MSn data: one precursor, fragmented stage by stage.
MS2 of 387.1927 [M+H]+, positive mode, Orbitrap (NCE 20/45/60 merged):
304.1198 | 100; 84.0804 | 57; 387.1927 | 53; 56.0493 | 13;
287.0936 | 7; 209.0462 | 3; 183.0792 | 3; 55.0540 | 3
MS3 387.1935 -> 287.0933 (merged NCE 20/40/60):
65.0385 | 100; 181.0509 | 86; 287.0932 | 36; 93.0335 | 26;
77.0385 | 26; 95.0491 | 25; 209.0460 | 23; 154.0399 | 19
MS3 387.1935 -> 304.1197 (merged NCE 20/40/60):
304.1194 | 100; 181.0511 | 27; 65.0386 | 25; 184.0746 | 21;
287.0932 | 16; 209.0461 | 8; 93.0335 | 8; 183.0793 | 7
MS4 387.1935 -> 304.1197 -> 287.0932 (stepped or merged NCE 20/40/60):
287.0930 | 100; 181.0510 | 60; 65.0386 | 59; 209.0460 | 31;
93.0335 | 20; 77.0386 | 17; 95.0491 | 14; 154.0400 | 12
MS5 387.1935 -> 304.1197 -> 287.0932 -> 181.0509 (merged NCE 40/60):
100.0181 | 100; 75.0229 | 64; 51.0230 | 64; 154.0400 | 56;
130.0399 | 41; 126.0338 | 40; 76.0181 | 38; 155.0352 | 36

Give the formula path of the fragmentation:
C22H23N6O+ -(C5H12N2)-> C17H11N4O+
C22H23N6O+ -(C5H9N)-> C17H14N5O+ -(H3N)-> C17H11N4O+ -(C7H6O)-> C10H5N4+
1. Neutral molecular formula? C22H22N6O
2. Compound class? Diphenylethers
3. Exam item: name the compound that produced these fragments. Btk inhibitor 1
4. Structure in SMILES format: Nc1ncnc2c1c(-c1ccc(Oc3ccccc3)cc1)nn2C1CCCNC1
